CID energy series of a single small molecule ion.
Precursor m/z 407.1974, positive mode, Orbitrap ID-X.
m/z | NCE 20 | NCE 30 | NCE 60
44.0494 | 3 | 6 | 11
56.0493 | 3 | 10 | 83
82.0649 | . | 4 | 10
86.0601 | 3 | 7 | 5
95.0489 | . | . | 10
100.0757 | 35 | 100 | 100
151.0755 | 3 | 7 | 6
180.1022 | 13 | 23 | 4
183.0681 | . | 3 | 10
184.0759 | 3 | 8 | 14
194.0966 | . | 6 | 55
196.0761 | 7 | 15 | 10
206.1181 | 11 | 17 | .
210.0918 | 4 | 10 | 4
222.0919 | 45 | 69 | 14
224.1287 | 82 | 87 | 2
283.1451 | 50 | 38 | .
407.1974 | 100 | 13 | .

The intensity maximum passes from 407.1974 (C24H27N2O4+) at low energy to 100.0757 (C5H10NO+) at high energy.
adduct: [M+H]+
formula: C24H26N2O4
class: Organoheterocyclic compounds > Indoles and derivatives > Carbazoles
smiles: COc1ccccc1OCCNCC(O)COc1cccc2[nH]c3ccccc3c12
name: carvedilol
